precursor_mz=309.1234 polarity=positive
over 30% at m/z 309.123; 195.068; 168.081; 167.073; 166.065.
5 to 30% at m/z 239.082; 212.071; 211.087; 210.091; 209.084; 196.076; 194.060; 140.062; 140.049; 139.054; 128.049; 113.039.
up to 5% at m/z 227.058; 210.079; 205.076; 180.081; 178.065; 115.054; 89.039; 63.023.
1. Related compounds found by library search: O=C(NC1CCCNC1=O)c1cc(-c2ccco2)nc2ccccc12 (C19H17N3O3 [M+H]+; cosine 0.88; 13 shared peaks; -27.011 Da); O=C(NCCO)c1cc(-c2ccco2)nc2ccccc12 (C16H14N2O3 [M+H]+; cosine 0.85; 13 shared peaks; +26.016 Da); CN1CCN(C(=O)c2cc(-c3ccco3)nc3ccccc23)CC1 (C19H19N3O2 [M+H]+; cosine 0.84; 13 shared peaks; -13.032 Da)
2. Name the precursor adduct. [M+H]+
3. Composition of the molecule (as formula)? C18H16N2O3
4. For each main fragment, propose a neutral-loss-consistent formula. 239.082 C14H11N2O2+, 211.087 C13H11N2O+, 196.076 C13H10NO+, 195.068 C13H9NO+, 168.081 C12H10N+, 167.073 C12H9N+, 166.065 C12H8N+, 140.049 C10H6N+
5. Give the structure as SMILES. O=C(NC1CCOC1)c1cc(-c2ccco2)nc2ccccc12
6. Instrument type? Orbitrap ID-X, MSn scans merged into one pseudo-MS2
7. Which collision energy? NCE 20/40/45/60 merged
